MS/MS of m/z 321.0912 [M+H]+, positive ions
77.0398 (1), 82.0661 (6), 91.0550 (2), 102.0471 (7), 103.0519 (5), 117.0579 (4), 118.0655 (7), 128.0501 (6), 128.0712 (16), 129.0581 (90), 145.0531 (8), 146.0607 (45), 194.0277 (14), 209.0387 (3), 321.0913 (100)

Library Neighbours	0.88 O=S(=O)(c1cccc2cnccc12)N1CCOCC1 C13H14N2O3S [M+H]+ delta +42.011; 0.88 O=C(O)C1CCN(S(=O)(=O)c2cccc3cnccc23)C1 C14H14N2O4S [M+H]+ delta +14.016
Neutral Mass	320.0831
Formula	C15H16N2O4S
Smiles	CC1CCC(C(=O)O)N1S(=O)(=O)c1cccc2cnccc12
Name	rac-(2R,5R)-1-(isoquinoline-5-sulfonyl)-5-methylpyrrolidine-2-carboxylic acid
Instrument	Bruker timsTOF Pro 2
Collision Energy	20/40/60 eV combined
Ccs	170.2
